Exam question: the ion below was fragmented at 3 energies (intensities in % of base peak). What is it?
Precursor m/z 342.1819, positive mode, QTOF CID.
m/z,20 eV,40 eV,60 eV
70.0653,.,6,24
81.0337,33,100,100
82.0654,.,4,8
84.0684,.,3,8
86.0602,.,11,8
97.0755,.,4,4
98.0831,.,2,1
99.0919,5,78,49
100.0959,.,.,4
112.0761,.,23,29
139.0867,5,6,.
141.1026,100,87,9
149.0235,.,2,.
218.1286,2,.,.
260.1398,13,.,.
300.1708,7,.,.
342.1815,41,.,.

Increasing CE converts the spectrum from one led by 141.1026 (C7H13N2O+) to one led by 81.0337 (C5H5O+).
Ion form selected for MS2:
[M+H]+
Annotate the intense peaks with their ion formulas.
260.1398 C14H18N3O2+; 141.1026 C7H13N2O+; 112.0761 C6H10NO+; 99.0919 C5H11N2+; 86.0602 C4H8NO+; 81.0337 C5H5O+; 70.0653 C4H8N+
Provide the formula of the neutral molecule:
C19H23N3O3
Resolved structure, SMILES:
CC(=O)N1CCN(CC(=O)N(Cc2ccco2)c2ccccc2)CC1
